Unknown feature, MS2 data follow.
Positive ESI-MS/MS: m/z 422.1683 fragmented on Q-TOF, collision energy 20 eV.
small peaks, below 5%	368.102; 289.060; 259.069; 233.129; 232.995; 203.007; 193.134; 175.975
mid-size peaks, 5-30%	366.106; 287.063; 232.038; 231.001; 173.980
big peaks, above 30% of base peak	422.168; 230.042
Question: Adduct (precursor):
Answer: [M+H]+
Question: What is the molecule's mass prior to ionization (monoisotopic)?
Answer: 421.1606
Question: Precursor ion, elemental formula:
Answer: C19H28N5O2S2+
Question: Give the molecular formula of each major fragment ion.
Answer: 366.106 C15H20N5O2S2+; 289.060 C13H13N4S2+; 259.069 C9H15N4OS2+; 230.042 C8H12N3OS2+; 173.980 C4H4N3OS2+
Question: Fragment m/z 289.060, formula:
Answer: C13H13N4S2+
Question: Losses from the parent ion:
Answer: C4H8 (butene) to 366.106
Question: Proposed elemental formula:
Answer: C19H27N5O2S2
Question: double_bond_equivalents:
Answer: 9
Question: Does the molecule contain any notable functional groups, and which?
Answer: amide; aniline nitrogen; thioether; benzene ring
Question: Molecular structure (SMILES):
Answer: Cc1cc(C)c(NC(=O)CNC(=O)CSc2nnc(NC(C)(C)C)s2)c(C)c1
